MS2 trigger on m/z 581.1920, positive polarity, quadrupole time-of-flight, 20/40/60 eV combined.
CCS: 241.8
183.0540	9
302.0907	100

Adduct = [2M+Na]+
Formula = C16H13N3O2
Fragments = 302.0907 C16H13N3NaO2+
Smiles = O=C(Cc1ccccc1)Nc1nonc1-c1ccccc1
